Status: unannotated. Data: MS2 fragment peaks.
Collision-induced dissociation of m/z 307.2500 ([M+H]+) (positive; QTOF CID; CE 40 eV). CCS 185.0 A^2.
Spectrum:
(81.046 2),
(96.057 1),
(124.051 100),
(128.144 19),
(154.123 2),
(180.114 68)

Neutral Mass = 306.2420
Precursor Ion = C17H31N4O+
Fragments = 180.114 C9H14N3O+, 128.144 C8H18N+, 124.051 C5H6N3O+
Formula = C17H30N4O
Rdbe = 5
Groups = urea; pyrazole
Smiles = Cc1c(NC(=O)N2CCCC(C)(C)CC2)cnn1CC(C)C
